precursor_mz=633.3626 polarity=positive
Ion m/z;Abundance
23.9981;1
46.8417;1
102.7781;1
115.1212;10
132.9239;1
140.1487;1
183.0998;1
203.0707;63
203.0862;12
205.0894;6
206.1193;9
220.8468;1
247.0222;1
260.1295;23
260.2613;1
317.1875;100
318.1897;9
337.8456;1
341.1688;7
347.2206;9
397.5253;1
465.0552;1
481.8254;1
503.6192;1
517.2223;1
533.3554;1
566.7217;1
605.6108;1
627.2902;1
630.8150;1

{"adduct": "[2M+H]+", "formula": "C18H24N2O3", "precursor_ion": "C36H49N4O6+", "smiles": "CC1CN(C(=O)C2CC2c2ccc3c(c2)OCCO3)CC(C)N1", "instrument": "Bruker timsTOF Pro 2", "collision_energy": "40 eV", "ccs": "253.8"}
